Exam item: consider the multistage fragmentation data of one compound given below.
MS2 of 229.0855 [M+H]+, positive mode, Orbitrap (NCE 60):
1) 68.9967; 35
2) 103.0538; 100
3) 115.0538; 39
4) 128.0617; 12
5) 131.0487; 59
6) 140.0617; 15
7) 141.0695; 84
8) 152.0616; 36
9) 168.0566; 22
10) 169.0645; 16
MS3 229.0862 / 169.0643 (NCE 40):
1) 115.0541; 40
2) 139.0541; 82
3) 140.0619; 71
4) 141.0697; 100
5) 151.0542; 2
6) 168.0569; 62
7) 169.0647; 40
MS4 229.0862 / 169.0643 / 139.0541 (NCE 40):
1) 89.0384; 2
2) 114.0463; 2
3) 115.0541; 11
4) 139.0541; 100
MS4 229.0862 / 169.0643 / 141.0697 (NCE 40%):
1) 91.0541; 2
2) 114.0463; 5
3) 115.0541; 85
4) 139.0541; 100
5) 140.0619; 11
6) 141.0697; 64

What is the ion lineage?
C14H13O3+, minus C2H4O2 gives C12H9O+, minus CH2O gives C11H7+
C14H13O3+, minus C2H4O2 gives C12H9O+, minus CO gives C11H9+
1. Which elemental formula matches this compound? C14H12O3
2. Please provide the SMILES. COc1cc(C=Cc2ccccc2)oc(=O)c1
3. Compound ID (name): Desmethoxyyangonin
4. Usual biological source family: Piperaceae
